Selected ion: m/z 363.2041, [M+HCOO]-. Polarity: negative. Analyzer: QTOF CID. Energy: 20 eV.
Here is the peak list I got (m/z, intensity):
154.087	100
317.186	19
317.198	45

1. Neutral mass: 318.2056
2. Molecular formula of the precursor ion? C18H27N4O4-
3. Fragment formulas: 317.198 C17H25N4O2-; 154.087 C8H12NO2-
4. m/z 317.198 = C17H25N4O2-
5. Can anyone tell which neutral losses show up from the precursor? CH2O2 (formic acid from the adduct) to 317.198
6. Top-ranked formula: C17H26N4O2
7. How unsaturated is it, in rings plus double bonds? 7
8. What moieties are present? alcohol, aniline nitrogen, urea, pyridine, pyrrolidine
9. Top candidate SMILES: O=C(NCC1(O)CCCCC1)Nc1cccnc1N1CCCC1
